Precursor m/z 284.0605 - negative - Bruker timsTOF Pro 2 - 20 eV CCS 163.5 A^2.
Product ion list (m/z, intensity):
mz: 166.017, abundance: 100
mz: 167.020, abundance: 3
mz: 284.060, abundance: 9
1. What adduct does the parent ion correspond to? [M-H]-
2. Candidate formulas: C7H14Cl2FN7 (+2.1 ppm), C15H12ClN3O (+3.1 ppm), C11H18Cl2FNO2 (-7.3 ppm), C12H16ClN3OS (-8.7 ppm); 33 CHNOPSFCl formulas within 10 ppm
3. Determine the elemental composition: C15H12ClN3O
4. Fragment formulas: 166.017 C7H5ClN3-
5. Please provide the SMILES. O=C(Cc1ccccc1)Nc1nc2c(Cl)cccc2[nH]1
6. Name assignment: N-(4-chloro-1H-1,3-benzodiazol-2-yl)-2-phenylacetamide
